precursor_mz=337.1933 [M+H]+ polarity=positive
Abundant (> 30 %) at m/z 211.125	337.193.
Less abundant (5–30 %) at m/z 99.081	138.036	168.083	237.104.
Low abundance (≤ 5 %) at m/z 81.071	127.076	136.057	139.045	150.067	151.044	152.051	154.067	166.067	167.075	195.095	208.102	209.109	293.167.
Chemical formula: C18H25FN2O3. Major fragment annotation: 237.104 C12H14FN2O2+; 211.125 C11H16FN2O+; 168.083 C9H11FNO+; 138.036 C7H5FNO+; 99.081 C6H11O+. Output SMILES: COc1cc(F)ccc1N1CCN(C(=O)C2CCCOC2C)CC1. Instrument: Bruker timsTOF Pro 2. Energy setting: 20/40/60 eV combined. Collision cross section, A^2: 180.4.
